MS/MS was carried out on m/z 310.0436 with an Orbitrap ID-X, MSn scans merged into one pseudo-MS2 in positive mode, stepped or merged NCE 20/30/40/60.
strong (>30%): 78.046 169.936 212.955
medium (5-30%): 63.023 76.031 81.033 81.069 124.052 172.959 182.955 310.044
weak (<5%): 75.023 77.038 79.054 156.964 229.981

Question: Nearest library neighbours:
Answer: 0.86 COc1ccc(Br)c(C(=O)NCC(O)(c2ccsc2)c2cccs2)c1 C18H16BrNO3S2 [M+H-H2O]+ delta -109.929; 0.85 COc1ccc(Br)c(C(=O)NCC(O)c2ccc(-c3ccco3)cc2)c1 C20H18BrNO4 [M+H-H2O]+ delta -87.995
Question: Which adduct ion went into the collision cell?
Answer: [M+H-H2O]+
Question: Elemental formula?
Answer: C14H18BrNO3
Question: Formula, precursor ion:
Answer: C14H17BrNO2+
Question: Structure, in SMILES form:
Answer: COc1ccc(Br)c(C(=O)NCC2(O)CCCC2)c1
